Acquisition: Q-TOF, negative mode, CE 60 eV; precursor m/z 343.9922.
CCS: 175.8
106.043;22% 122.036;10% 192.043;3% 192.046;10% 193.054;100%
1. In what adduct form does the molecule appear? [M-H]-
2. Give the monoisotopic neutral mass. 344.9993
3. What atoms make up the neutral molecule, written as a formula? C14H13Cl2NO3S
4. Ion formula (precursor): C14H12Cl2NO3S-
5. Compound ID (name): N-(2,3-dichlorophenyl)-4-methoxy-3-methylbenzene-1-sulfonamide
6. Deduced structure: COc1ccc(S(=O)(=O)Nc2cccc(Cl)c2Cl)cc1C
